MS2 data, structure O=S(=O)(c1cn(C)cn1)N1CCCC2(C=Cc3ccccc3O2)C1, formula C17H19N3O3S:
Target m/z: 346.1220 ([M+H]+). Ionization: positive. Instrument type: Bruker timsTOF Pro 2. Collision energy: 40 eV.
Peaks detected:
strong: [83.0608 [C4H7N2+] 131.0495 [C9H7O+] 145.0068 [C4H5N2O2S+] 145.0651 [C10H9O+] 147.0227 171.0806 [C12H11O+] 172.0765 [C11H10NO+] 173.0905 174.0334 [C5H8N3O2S+] 200.1074 [C13H14NO+]]
medium: [107.0496 [C7H7O+] 172.1123 [C12H14N+]]
